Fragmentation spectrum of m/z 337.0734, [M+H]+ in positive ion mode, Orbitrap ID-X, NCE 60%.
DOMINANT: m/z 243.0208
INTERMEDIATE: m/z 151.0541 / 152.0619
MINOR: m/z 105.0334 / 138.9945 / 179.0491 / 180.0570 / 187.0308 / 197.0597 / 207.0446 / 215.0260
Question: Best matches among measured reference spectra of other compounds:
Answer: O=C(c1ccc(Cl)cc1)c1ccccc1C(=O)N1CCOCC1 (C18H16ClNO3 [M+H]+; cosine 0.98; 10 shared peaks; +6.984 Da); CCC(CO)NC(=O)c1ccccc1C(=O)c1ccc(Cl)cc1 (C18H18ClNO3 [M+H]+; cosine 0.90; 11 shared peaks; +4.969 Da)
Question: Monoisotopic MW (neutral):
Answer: 336.0666
Question: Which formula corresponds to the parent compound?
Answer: C19H13ClN2O2
Question: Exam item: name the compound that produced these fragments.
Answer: 2-(4-chlorobenzoyl)-N-(pyridin-4-yl)benzamide
Question: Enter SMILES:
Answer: O=C(Nc1ccncc1)c1ccccc1C(=O)c1ccc(Cl)cc1
